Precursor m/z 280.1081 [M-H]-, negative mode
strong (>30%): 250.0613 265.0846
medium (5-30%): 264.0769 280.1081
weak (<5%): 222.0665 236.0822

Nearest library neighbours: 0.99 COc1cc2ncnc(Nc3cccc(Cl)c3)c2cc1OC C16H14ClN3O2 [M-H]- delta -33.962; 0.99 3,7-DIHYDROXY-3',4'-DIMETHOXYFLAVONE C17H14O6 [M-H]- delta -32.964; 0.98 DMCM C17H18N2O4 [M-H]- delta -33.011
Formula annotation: C16H15N3O2
Formula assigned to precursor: C16H14N3O2-
Can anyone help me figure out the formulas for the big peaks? 265.0846 C15H11N3O2-, 264.0769 C15H10N3O2-, 250.0613 C14H8N3O2-
What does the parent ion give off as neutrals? CH3 (a methyl radical) to 265.0846
Annotation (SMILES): COc1cc2ncnc(Nc3ccccc3)c2cc1OC
Which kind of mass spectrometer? Orbitrap ID-X
CE: NCE 30%
